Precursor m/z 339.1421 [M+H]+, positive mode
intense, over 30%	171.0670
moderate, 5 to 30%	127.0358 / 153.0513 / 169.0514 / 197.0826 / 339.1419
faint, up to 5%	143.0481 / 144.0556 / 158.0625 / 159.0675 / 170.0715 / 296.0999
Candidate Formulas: C8H21F3N6O3S (+0.1 ppm), C19H16F2N4 (+1.5 ppm), C12H22N2O9 (+6.8 ppm), C12H21F2N4O3P (+8.5 ppm), C18H18N4O3 (-9.1 ppm); 60 CHNOPSFCl formulas within 10 ppm
Formula: C19H16F2N4
Fragments: 197.0826 C11H9N4+; 171.0670 C9H7N4+; 169.0514 C9H5N4+; 159.0675 C8H7N4+; 153.0513 C9H7F2+; 144.0556 C8H6N3+; 127.0358 C7H5F2+
Smiles: N#Cc1c(N2CCC(c3ccc(F)c(F)c3)CC2)nc2ccccn12
Name: 2-[4-(3,4-difluorophenyl)piperidin-1-yl]imidazo[1,2-a]pyridine-3-carbonitrile
Instrument: Bruker timsTOF Pro 2
Collision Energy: 40 eV
Ccs: 184.7
